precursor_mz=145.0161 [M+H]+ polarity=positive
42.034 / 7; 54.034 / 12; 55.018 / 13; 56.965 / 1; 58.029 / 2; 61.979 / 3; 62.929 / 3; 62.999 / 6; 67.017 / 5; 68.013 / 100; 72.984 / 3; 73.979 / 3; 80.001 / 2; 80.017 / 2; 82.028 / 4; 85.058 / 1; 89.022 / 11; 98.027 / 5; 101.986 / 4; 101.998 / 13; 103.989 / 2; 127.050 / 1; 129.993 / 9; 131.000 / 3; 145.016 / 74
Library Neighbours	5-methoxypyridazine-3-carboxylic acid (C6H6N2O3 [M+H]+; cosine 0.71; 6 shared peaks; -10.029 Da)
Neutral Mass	144.0090
Candidate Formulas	C4H5N2O2P (-0.3 ppm), C5H5ClN2O (-1.5 ppm)
Formula	C5H5ClN2O
Fragments	131.000 C4H4ClN2O+, 129.993 C4H3ClN2O+, 101.998 C3H3ClN2+
Name	3-CHLORO-5-METHOXYPYRIDAZINE
Smiles	COc1cnnc(Cl)c1
Instrument	Orbitrap ID-X
Collision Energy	45% (normalized)
